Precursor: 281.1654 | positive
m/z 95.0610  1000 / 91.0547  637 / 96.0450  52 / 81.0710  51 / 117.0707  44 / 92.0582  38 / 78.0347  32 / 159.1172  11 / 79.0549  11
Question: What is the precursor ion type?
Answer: [M+H]+
Question: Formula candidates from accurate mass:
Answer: C18H20N2O (+2.0 ppm), C15H21FN2O2 (-2.1 ppm), C8H18F2N8O (+3.4 ppm), C10H24N4O3S (+4.3 ppm), C11H17FN8 (+7.5 ppm); 14 CHNOPSFCl formulas within 10 ppm
Question: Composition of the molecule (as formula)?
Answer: C18H20N2O
Question: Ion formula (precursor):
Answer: C18H21N2O+
Question: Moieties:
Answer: amide; benzene ring; pyridine
Question: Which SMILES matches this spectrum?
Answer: O=C(Nc1ccncc1)C1CCCC1Cc1ccccc1
Question: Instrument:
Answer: Bruker timsTOF Pro 2
Question: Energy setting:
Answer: 40 eV
Question: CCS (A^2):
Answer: 167.7
